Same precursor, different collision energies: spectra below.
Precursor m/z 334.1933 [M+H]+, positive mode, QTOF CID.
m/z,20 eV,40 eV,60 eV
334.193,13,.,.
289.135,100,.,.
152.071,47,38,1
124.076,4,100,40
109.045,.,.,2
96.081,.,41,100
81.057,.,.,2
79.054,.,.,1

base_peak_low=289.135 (C16H18FN2O2+); base_peak_high=96.081 (C6H10N+)
Which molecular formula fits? C18H24FN3O2
Which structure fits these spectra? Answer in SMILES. CCCc1nc(C)c(C(=O)NCC(c2cccc(F)c2)N(C)C)o1
